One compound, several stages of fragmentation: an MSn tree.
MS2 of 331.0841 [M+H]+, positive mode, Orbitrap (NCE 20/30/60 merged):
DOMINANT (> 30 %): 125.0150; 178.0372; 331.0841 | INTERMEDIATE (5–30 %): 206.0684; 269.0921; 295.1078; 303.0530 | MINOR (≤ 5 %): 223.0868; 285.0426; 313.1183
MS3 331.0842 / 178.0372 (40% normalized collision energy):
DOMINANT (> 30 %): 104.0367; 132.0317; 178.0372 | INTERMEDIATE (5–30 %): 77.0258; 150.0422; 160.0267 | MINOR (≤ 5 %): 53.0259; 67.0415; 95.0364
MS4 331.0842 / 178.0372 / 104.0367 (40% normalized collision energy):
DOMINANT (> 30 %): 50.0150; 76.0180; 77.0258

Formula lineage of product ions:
C17H16ClN2O3+, minus C9H10Cl gives C8H6N2O3+, minus C2H2O3 gives C6H4N2+
FORMULA	C17H15ClN2O3
SMILES	CCOC(=O)c1cn2cccc(OCc3ccc(Cl)cc3)c2n1
